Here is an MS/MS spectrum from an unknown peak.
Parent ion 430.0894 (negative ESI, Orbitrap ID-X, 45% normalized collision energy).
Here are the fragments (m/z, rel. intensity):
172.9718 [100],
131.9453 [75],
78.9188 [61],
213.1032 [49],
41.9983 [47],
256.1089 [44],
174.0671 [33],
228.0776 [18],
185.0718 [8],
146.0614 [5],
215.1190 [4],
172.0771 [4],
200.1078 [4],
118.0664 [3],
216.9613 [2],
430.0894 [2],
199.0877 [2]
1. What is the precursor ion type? [M-H]-
2. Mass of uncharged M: 431.0957
3. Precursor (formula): C19H21BrN5O2-
4. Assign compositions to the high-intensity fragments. 256.1089 C14H14N3O2-; 213.1032 C13H13N2O-; 172.9718 C5H6BrN2-; 78.9188 Br-; 41.9983 CNO-
5. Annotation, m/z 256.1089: C14H14N3O2-
6. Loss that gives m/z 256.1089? C5H7BrN2
7. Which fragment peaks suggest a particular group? 78.9188 = bromide, 41.9983 = cyanate
8. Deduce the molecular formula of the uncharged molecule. C19H22BrN5O2
9. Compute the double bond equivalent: 11
10. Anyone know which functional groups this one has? amide; benzene ring; pyrazole; aryl bromide
11. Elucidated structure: c1(NC(=O)C2CCC2)cccc(C(C)=NNC(=O)c2c(Br)c(C)nn2C)c1
